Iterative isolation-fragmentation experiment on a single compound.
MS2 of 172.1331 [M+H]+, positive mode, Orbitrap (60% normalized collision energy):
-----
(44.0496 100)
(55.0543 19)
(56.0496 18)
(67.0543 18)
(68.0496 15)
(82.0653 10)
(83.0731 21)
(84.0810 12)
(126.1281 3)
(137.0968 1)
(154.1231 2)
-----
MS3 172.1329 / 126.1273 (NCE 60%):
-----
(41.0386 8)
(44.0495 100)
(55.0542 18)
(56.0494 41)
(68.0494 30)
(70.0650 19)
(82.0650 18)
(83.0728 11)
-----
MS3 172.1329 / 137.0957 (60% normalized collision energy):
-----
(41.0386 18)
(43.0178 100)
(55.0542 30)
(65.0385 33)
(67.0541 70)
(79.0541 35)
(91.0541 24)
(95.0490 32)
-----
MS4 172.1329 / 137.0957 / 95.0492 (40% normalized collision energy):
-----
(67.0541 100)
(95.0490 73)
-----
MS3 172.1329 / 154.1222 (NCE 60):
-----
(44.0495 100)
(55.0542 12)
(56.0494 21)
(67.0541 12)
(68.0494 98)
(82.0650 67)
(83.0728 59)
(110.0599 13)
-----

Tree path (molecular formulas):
C9H18NO2+, minus CH2O2 gives C8H16N+
C9H18NO2+, minus H5NO gives C9H13O+, minus C3H6 gives C6H7O+
C9H18NO2+, minus H2O gives C9H16NO+
Formula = C9H17NO2
Smiles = CC(C)(C(=O)O)C1CCCNC1
